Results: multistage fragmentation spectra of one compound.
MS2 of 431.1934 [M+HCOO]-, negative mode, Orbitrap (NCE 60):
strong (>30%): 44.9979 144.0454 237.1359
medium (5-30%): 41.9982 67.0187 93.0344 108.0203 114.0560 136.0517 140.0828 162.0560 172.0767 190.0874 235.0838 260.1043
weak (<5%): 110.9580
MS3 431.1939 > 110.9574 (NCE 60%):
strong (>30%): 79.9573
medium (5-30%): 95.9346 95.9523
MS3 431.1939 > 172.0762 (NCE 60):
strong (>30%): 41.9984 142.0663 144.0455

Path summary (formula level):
C21H27N4O6- -(C10H17N3O5)-> C11H10NO-
{"formula": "C20H26N4O4", "smiles": "CCOc1ccccc1C(=O)N1CCCC1C(=O)Nc1cnn(CCOC)c1"}
